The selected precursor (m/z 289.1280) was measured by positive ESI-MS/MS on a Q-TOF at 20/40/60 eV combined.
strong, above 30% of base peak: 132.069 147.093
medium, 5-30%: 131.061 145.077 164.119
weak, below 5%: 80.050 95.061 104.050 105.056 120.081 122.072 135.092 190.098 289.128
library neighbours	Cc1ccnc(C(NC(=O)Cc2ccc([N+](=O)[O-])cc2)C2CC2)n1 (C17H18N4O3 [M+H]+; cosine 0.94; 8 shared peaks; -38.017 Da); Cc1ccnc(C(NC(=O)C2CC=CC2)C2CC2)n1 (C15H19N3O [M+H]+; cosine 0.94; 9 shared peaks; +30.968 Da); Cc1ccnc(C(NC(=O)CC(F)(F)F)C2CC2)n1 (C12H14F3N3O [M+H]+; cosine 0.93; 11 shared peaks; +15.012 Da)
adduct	[M+H]+
formula	C12H15F3N4O
fragments	190.098 C10H12N3O+, 164.119 C9H14N3+
smiles	Cc1ccnc(C(NC(=O)NCC(F)(F)F)C2CC2)n1
